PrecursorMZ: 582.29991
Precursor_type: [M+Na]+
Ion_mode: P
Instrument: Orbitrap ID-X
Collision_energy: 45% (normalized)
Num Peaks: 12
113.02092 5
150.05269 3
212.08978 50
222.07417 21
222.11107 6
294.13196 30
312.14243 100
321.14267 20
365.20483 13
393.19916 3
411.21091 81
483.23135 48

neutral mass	559.3105
formula	C26H45N3O10
fragments	411.21091 C18H32N2NaO7+, 294.13196 C13H21NNaO5+, 212.08978 C8H15NNaO4+
class	Depsipeptides
groups	carboxylic acid; ester; amide; alcohol
smiles	CC(O)C(=O)NC(C(=O)OC(C(=O)NC(C(=O)OC(C)C(=O)NC(C(=O)O)C(C)C)C(C)C)C(C)C)C(C)C
